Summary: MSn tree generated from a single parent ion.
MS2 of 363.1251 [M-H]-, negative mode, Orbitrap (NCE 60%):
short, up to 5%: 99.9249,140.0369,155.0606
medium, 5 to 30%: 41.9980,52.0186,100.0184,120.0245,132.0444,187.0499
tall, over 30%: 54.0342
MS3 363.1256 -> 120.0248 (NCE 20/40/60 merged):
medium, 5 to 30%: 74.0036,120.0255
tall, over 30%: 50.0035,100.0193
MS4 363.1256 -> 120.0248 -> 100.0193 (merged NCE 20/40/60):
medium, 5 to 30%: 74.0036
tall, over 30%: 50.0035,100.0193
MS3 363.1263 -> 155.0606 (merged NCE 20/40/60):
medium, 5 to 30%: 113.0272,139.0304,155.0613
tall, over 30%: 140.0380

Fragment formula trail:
C20H16FN4O2- -(C10H9FN2O2)-> C10H7N2-
FORMULA: C20H17FN4O2
SMILES: Cn1nc(-c2ccc(F)cc2)cc1C(=O)Nc1ccc2c(c1)C(=O)NCC2
